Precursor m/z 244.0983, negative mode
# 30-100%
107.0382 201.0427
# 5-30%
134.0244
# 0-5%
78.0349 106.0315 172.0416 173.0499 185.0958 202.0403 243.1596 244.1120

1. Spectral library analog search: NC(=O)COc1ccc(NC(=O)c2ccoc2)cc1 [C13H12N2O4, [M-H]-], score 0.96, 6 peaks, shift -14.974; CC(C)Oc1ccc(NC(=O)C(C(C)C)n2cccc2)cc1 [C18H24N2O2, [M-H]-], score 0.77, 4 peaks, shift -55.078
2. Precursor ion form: [M-H]-
3. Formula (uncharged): C14H15NO3
4. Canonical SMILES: CC(C)Oc1ccc(NC(=O)c2ccoc2)cc1
5. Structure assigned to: N-[4-(propan-2-yloxy)phenyl]furan-3-carboxamide
6. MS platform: Bruker timsTOF Pro 2
7. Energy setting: stepped 20/40/60 eV
8. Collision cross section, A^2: 161.6
